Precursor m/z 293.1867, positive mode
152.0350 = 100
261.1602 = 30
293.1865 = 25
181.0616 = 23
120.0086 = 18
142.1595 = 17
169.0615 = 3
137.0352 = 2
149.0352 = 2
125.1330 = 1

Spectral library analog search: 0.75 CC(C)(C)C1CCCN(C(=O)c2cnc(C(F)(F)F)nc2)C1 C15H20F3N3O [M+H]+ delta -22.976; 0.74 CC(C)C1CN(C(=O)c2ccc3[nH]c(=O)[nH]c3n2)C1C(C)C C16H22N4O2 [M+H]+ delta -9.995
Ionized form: [M+H]+
Which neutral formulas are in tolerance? C13H25FN2O4 (-1.4 ppm), C16H24N2O3 (+2.5 ppm), C14H26F2N2S (+3.2 ppm), C10H25N6O2P (+6.0 ppm); 14 CHNOPSFCl formulas within 10 ppm
Assigned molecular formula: C16H24N2O3
Annotate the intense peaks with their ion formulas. 261.1602 C15H21N2O2+; 181.0616 C8H9N2O3+; 169.0615 C7H9N2O3+; 152.0350 C7H6NO3+; 142.1595 C9H20N+; 120.0086 C6H2NO2+
Resolved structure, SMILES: COC(=O)c1cc(C(=O)N2CC(C(C)C)C2C(C)C)c[nH]1
MS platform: Bruker timsTOF Pro 2
Collision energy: 20 eV
CCS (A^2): 173.8
